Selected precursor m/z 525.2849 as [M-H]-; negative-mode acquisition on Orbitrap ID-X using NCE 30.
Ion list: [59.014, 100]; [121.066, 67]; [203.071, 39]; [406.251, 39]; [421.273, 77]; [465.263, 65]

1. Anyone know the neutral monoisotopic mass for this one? 526.2931
2. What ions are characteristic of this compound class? 59.014 = acetate or sugar cross-ring ion
3. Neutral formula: C31H42O7
4. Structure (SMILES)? CC(C)=CCCC(C(=O)O)=C1C(OC(C)=O)CC2(C)C1CCC1C3(C)C=CC(=O)C(C)C3C(O)C(=O)C12C
5. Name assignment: Helvolinic acid
6. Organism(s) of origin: Chaetomidium setosum, Cephalosporium caerulens
